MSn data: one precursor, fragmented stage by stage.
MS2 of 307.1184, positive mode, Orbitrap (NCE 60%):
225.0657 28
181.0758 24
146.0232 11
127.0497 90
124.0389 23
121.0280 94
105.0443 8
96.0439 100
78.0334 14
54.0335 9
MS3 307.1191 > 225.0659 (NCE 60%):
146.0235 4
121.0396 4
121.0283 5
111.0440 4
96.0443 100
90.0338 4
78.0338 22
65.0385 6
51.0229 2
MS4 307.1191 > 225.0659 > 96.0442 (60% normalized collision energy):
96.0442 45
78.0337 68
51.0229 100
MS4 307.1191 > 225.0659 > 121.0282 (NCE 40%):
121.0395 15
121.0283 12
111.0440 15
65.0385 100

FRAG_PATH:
C17H15N4O2+ -(C4H6N2)-> C13H9N2O2+
What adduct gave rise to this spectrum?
[M+H]+
What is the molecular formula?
C17H14N4O2
Structure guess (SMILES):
Cn1ccnc1C(=O)c1ccc(NC(=O)c2ccccn2)cc1
